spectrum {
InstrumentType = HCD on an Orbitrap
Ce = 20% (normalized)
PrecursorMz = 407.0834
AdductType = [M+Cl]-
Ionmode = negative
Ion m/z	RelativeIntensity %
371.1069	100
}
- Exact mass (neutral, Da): 372.1144
- Formula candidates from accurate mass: C19H20N2O4S (-1.0 ppm), C14H23F3N2O2S2 (-3.5 ppm), C12H17F5N6S (-4.2 ppm); 68 CHNOPSFCl formulas within 5 ppm
- Which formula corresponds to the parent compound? C19H20N2O4S
- Precursor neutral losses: ClH (hydrogen chloride) to 371.1069
- SMILES: COc1ccc(CNS(=O)(=O)c2ccc(-c3c(C)noc3C)cc2)cc1
- Compound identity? 4-(3,5-DIMETHYL-1,2-OXAZOL-4-YL)-N-[(4-METHOXYPHENYL)METHYL]BENZENE-1-SULFONAMIDE
